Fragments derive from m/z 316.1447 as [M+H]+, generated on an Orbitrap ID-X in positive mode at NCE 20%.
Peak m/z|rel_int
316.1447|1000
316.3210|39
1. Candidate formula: C20H17N3O
